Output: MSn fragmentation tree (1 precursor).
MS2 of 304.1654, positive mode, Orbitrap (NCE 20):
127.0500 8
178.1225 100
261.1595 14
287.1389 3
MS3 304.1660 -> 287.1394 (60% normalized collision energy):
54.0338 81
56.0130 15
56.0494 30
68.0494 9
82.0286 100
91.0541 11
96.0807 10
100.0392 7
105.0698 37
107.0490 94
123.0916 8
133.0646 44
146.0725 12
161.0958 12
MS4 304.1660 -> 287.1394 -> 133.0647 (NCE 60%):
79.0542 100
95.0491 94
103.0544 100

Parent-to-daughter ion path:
C16H22N3O3+ -(H3N)-> C16H19N2O3+ -(C7H10N2O2)-> C9H9O+
Adduct	[M+H]+
Formula	C16H21N3O3
Smiles	c1cc(O)ccc1C1CCN(C(=O)C2(NC(N)=O)CC2)CC1
